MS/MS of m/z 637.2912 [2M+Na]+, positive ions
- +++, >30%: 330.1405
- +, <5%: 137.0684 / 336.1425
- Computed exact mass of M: 307.1508
- MolecularFormula: C13H20F3N3O2
- Groups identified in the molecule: amide; urea; pyrrolidine; trifluoromethyl
- Deduced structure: NC(=O)C1CCN(C(=O)NC2CCC(C(F)(F)F)CC2)C1
- What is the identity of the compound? N1-[4-(trifluoromethyl)cyclohexyl]pyrrolidine-1,3-dicarboxamide
- Instrument: Bruker timsTOF Pro 2
- Which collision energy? stepped 20/40/60 eV
- Collision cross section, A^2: 244.6
